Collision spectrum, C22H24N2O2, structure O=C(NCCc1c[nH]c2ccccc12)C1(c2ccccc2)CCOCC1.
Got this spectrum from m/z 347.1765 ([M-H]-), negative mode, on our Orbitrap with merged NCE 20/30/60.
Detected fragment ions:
SHORT (up to 5%):
115.0543 [C9H7-]	145.0647 [C10H9O-]	161.0957 [C11H13O-]
MEDIUM (5 to 30%):
159.0802 [C11H11O-]	185.0705 [C11H9N2O-]
TALL (over 30%):
41.9979 [CNO-]	347.1742 [C22H23N2O2-]
